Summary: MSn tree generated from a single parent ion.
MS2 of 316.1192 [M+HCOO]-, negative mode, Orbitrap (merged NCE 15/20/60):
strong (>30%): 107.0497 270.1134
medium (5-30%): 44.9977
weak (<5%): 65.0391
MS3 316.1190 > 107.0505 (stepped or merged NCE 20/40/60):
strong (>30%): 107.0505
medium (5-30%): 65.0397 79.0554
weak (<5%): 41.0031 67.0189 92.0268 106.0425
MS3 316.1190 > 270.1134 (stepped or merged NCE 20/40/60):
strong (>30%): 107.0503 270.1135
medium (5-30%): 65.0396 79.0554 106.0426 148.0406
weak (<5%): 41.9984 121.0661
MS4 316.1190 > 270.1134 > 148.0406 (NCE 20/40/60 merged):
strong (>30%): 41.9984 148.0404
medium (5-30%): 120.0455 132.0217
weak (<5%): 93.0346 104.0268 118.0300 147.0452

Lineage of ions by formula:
C17H18NO5- -(C10H11NO4)-> C7H7O-
C17H18NO5- -(CH2O2)-> C16H16NO3- -(C8H10O)-> C8H6NO2-
1. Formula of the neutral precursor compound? C16H17NO3
2. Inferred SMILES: COc1cccc(CNC(=O)Cc2cccc(O)c2)c1
